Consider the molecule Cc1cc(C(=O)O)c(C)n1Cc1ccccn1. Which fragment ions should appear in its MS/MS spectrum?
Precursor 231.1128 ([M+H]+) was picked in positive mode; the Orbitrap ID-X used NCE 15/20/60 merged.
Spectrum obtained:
187.123,100
94.065,60
110.060,12
95.073,11
65.038,8
92.049,6
93.057,5
108.081,5
